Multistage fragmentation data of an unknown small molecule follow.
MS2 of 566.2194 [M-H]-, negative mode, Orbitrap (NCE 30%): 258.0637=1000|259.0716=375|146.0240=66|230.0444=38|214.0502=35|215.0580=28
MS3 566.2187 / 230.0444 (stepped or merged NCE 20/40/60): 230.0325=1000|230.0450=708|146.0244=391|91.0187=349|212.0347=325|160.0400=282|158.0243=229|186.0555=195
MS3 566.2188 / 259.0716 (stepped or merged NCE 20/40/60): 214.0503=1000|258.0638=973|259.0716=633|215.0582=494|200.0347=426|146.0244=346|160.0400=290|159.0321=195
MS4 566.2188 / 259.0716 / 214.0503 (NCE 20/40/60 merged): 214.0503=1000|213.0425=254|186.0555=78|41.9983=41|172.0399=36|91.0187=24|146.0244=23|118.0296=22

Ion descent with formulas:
C32H29FN5O4-, minus C19H18FN3 gives C13H11N2O4-, minus CH3NO gives C12H8NO3-
- What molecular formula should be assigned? C32H30FN5O4
- SMILES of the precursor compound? N#Cc1ccc(N2CCN(Cc3ccc(COc4cccc5c4CN(C4CCC(=O)NC4=O)C5=O)cc3)CC2)c(F)c1
- Identified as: Mezigdomide
